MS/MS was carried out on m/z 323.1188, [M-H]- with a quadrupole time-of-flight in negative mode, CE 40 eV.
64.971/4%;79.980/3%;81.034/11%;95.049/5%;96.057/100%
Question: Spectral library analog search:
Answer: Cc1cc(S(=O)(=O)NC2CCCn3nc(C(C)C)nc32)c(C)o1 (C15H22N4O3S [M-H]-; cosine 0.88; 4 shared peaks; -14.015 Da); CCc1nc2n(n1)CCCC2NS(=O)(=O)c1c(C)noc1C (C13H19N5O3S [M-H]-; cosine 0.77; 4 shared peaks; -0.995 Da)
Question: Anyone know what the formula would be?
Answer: C14H20N4O3S
Question: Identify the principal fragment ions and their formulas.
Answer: 96.057 C4H6N3-, 95.049 C6H7O-, 81.034 C5H5O-, 79.980 H2NO2S-, 64.971 HO2S-
Question: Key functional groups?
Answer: sulfonamide; furan
Question: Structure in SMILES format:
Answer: CCc1nc2n(n1)CCCC2NS(=O)(=O)c1cc(C)oc1C
